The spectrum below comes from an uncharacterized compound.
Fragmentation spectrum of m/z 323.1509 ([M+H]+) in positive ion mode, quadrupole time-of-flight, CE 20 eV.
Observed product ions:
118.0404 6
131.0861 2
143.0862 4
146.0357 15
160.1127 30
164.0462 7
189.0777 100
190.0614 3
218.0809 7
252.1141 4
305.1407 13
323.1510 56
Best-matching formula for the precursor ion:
C18H19N4O2+
Major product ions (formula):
305.1407 C18H17N4O+, 218.0809 C10H10N4O2+, 189.0777 C9H9N4O+, 160.1127 C11H14N+, 146.0357 C7H4N3O+
Formula:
C18H18N4O2
Please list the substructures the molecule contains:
amide; benzene ring; pyridine; morpholine; imidazole
Please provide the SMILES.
c1cc(C(=O)N2CCOC(c3ccccc3C)C2)nc2[nH]cnc12
